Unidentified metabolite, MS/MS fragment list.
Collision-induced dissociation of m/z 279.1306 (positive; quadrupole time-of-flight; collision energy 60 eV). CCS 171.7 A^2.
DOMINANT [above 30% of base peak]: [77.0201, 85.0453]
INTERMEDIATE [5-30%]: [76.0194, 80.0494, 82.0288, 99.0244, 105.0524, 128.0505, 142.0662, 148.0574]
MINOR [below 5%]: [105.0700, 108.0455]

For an [M+H-NH3]+ ion, the uncharged species has mass 279.1306 + 16.0193 = 295.1499 Da.
formula_candidates=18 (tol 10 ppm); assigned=C15H19F2N3O; error=+0.9 ppm; rdbe=7
Interpreting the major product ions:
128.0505 C6H7FNO+, loss of C9H10FN
105.0524 C5H7F2+, loss of C10H10N2O
85.0453 C5H6F+, loss of C10H11FN2O
80.0494 C5H6N+, loss of C10H11F2NO
77.0201 C3H3F2+, loss of C12H14N2O
Each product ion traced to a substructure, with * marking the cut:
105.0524 *CCC(F)(F)CC*
Taken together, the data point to c12ccccc1CC(NC(=O)N1CCC(F)(F)CC1)C2N (C15H19F2N3O).
